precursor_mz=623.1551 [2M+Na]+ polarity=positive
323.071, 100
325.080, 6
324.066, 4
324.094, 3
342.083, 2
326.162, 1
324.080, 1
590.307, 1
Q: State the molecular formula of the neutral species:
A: C15H10F2N4O
Q: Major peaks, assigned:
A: 323.071 C15H10F2N4NaO+
Q: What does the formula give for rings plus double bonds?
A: 12
Q: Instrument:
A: Bruker timsTOF Pro 2
Q: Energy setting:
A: 40 eV
Q: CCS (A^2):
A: 274.3
